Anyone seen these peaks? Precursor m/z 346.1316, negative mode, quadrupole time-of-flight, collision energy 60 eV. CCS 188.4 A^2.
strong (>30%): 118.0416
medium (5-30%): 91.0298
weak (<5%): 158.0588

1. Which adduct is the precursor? [M-H]-
2. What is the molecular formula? C19H17N5O2
3. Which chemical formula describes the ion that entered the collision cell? C19H16N5O2-
4. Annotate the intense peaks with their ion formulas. 118.0416 C6H4N3-, 91.0298 C5H3N2-
5. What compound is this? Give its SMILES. Cc1nc(-c2ccco2)ccc1C(=O)NCCNc1ncccc1C#N
